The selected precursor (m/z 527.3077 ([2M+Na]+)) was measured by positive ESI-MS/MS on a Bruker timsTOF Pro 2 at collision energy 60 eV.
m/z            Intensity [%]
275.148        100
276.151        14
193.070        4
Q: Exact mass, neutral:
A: 252.1586
Q: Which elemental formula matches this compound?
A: C12H20N4O2
Q: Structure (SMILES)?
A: CCOCC(=O)Nc1ncn(C2CCCCC2)n1
